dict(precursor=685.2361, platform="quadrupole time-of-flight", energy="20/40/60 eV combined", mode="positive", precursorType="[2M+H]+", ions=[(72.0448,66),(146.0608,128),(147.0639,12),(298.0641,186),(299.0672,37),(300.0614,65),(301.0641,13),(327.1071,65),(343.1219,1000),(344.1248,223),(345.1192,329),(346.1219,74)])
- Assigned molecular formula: C19H19ClN2O2
- Major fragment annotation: 146.0608 C9H8NO+, 72.0448 C3H6NO+
- Translate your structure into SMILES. CN(C)C(=O)c1ccc2c(c1)CCN2C(=O)Cc1ccccc1Cl
